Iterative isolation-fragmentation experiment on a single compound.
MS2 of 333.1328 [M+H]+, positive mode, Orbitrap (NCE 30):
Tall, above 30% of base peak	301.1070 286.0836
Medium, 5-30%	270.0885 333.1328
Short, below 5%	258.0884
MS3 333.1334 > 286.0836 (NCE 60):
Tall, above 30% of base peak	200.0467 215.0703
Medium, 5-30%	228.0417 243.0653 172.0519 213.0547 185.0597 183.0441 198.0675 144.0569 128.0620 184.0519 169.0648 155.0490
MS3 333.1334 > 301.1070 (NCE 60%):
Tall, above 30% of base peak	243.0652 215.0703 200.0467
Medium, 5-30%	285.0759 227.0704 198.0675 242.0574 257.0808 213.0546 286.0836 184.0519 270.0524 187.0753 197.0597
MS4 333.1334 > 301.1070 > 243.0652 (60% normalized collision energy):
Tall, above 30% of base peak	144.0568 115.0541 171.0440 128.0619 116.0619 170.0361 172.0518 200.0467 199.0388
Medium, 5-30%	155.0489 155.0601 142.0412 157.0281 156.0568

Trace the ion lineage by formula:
C18H21O6+ -(C2H7O)-> C16H14O5+
C18H21O6+ -(CH4O)-> C17H17O5+ -(C3H6O)-> C14H11O4+
FORMULA: C18H20O6
SMILES: COC(=O)c1ccc(OC)c(-c2c(OC)cc(OC)cc2OC)c1
